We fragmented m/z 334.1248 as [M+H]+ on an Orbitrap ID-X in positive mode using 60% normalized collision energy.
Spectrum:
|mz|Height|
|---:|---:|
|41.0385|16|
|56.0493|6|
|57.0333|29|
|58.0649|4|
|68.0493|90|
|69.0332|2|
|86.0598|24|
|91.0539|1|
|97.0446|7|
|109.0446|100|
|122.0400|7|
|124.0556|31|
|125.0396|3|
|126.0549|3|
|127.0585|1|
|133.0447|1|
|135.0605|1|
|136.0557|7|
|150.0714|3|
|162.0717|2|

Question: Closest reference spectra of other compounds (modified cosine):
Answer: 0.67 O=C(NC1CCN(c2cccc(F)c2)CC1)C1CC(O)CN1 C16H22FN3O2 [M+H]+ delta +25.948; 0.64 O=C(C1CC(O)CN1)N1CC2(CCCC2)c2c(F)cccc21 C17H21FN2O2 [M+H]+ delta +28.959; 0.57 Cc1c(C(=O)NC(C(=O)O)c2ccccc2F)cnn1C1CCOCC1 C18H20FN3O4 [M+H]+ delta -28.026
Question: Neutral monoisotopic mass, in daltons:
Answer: 333.1176
Question: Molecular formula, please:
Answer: C18H17F2NO3
Question: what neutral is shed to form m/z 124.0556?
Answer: C11H11FO3
Question: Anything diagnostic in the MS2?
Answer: 109.0446 = fluorobenzyl
Question: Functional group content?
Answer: alcohol, tertiary amine, benzene ring, aryl fluoride
Question: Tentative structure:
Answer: OCC12COC(c3ccc(F)cc3)N1C(c1ccc(F)cc1)OC2
